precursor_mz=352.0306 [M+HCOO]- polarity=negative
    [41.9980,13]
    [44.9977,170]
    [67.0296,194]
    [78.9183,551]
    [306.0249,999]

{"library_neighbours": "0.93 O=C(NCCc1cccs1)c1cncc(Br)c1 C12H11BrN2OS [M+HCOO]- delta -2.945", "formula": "C13H14BrN3O", "neutral_losses": "CH2O2 (formic acid from the adduct) to 306.0249", "smiles": "n1ccn(CCCNC(=O)c2cccc(Br)c2)c1", "instrument": "Orbitrap ID-X", "collision_energy": "NCE 15/20/60 merged"}
